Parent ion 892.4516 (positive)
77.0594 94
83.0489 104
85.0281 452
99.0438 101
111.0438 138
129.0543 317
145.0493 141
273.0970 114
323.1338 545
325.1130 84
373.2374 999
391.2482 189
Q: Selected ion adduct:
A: [M+NH4]+
Q: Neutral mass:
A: 874.4198
Q: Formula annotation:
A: C42H66O19
Q: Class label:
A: Carbohydrates and carbohydrate conjugates
Q: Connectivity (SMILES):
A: CC12CCC(OC3OC(C)C(OC4OC(CO)C(OC5OC(CO)C(O)C(O)C5O)C(O)C4O)C(OC)C3O)CC1CCC13CCC4C5(COC(=O)C5)OC1(O)C4(C)CCC23
Q: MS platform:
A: Orbitrap ID-X
Q: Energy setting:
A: stepped or merged NCE 15/20/60
